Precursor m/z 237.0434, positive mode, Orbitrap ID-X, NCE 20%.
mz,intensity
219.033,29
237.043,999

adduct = [M+H]+
neutral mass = 236.0368
formula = C9H8N4O2S
groups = carboxylic acid, imidazole
smiles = O=C(O)c1cn(-c2nc(C3CC3)ns2)cn1
